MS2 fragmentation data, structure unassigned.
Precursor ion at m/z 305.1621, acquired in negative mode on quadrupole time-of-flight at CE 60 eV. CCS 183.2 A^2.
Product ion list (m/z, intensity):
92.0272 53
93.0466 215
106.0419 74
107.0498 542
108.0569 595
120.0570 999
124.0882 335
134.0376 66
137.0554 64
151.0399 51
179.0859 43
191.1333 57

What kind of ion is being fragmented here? [M-H]-
Which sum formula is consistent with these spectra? C15H22N4O3
Elucidated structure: CCOC(=O)c1cnc(NCC2CCN(C(C)=O)C2)nc1C
What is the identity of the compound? ethyl 2-{[(1-acetylpyrrolidin-3-yl)methyl]amino}-4-methylpyrimidine-5-carboxylate
